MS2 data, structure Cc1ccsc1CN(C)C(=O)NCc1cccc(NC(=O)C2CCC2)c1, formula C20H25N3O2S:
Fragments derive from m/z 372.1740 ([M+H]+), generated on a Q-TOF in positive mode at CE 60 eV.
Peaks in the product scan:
Product m/z;Relative intensity;ion
111.027;100.0;C6H7S+
106.066;18.7;C7H8N+
188.108;13.5;C12H14NO+
183.105;9.2;
77.039;6.8;C6H5+
160.076;6.5;C10H10NO+
182.097;4.6;
168.081;3.5;C12H10N+
108.081;3.2;C7H10N+
216.085;3.1;
199.053;3.1;
132.082;3.0;C9H10N+
78.047;2.6;C6H6+
135.092;2.4;C8H11N2+
201.060;2.4;
117.070;2.4;
184.035;2.2;
118.065;2.1;C8H8N+
Ion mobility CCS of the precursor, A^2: 186.1
